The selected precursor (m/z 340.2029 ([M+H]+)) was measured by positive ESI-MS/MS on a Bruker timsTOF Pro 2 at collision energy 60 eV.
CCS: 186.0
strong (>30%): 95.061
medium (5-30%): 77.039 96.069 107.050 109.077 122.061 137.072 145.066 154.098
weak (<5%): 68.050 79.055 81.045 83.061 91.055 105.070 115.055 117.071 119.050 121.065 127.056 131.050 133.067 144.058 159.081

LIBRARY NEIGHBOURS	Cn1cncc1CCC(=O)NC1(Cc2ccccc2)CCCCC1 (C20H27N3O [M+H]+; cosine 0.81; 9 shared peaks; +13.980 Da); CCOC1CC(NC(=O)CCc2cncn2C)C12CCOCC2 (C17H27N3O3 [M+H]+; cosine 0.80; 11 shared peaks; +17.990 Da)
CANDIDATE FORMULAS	C12H27ClFN7O (+1.9 ppm), C20H25N3O2 (+2.8 ppm), C12H29N5O4S (+4.7 ppm), C15H31FNO4P (-5.5 ppm), C25H25N (-9.1 ppm); 29 CHNOPSFCl formulas within 10 ppm
FORMULA	C20H25N3O2
PRECURSOR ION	C20H26N3O2+
SMILES	Cn1cncc1CCC(=O)NC1CC2(CCCC2)Oc2ccccc21
NAME	N-{3,4-dihydrospiro[1-benzopyran-2,1'-cyclopentan]-4-yl}-3-(1-methyl-1H-imidazol-5-yl)propanamide
